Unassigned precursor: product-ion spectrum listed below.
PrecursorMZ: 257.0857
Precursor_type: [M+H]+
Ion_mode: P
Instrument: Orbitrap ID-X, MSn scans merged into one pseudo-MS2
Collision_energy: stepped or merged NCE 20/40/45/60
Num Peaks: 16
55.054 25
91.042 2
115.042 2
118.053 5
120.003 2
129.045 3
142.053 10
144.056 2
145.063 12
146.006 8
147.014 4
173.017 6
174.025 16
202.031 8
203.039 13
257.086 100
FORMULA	C13H12N4S
SMILES	C=C(C)CSc1nnc2c(n1)[nH]c1ccccc12
NAME	Rbin-1
